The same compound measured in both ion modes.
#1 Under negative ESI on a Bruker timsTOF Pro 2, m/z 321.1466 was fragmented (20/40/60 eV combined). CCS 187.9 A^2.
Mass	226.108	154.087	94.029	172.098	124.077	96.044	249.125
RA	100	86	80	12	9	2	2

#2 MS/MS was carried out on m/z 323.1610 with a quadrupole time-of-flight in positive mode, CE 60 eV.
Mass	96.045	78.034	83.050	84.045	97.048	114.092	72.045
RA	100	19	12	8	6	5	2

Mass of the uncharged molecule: 322.1539 from 321.1466 as [M-H]-; 322.1537 from 323.1610 as [M+H]+.
What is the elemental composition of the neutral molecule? C16H22N2O5. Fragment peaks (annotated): from the [M-H]- precursor, 226.108 C11H16NO4-, 172.098 C8H14NO3-, 154.087 C8H12NO2-, 124.077 C7H10NO-, 94.029 C5H4NO-. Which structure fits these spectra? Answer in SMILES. O=C(O)CCN(C(=O)CCn1ccccc1=O)C1CCOCC1. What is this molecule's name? 3-[N-(oxan-4-yl)-3-(2-oxo-1,2-dihydropyridin-1-yl)propanamido]propanoic acid.
